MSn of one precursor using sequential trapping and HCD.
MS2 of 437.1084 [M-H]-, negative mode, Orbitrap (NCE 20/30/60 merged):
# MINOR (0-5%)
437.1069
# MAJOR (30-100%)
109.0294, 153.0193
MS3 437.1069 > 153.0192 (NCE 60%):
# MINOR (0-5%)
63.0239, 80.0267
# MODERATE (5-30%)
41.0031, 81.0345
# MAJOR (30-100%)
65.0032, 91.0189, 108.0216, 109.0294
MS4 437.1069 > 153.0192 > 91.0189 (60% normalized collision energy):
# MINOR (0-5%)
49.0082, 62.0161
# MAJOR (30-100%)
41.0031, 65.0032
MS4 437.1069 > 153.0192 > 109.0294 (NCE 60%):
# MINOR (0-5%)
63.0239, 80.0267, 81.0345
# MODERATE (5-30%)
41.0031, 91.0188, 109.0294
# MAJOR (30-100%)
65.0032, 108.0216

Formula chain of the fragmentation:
C20H21O11- -(C13H16O7)-> C7H5O4- -(CH2O3)-> C6H3O-
C20H21O11- -(C13H16O7)-> C7H5O4- -(CO2)-> C6H5O2-
Q: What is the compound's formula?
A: C20H22O11
Q: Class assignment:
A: Carbohydrates and carbohydrate conjugates
Q: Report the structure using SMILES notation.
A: O=C(OCc1ccc(OC2OC(CO)C(O)C(O)C2O)c(O)c1)c1ccc(O)c(O)c1
Q: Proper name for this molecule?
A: Oreganol
